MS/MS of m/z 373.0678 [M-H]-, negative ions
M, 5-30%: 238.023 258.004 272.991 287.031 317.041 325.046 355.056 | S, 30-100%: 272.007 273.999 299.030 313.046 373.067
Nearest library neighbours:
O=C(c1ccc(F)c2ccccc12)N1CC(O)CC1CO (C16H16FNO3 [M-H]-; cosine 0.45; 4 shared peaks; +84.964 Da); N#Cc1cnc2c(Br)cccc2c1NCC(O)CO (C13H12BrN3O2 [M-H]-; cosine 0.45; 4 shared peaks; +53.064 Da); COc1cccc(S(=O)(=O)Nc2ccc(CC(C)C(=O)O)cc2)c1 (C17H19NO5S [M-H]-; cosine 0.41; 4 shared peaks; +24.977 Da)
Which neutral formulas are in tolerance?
C12H18Cl2F6N2 (-0.1 ppm), C12H19N6O2PS2 (+0.6 ppm), C10H19F5N2O3S2 (-1.7 ppm), C15H14ClF3N4O2 (-1.8 ppm), C12H17F3N2O6S (-2.3 ppm); 87 CHNOPSFCl formulas within 5 ppm
Formula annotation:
C15H14ClF3N4O2
Neutral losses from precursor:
H2O (water) to 355.056
Which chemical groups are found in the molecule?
alcohol, nitrile, pyridine, morpholine, trifluoromethyl, aryl chloride
Proposed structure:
Cc1[nH]c2c(N3CCOC(CO)C3)c(C#N)c(C(F)(F)F)nc2c1Cl
Instrument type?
Orbitrap ID-X
Which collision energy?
NCE 45
